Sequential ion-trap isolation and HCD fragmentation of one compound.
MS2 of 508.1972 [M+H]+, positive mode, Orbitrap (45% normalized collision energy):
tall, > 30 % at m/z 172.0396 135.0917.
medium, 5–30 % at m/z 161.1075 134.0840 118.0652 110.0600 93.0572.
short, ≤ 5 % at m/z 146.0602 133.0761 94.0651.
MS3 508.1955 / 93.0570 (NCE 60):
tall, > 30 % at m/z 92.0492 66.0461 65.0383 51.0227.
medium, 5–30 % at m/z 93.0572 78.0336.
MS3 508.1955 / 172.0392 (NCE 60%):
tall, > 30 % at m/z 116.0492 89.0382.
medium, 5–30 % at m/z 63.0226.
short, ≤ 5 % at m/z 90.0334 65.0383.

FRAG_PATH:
C27H25F3N5O2+, minus C17H19F3N4 gives C10H6NO2+
Q: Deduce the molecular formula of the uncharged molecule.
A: C27H24F3N5O2
Q: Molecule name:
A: SPHINX31
Q: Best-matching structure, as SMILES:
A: O=C(Nc1cc(C(F)(F)F)ccc1N1CCN(Cc2ccccn2)CC1)c1ccc(-c2ccncc2)o1
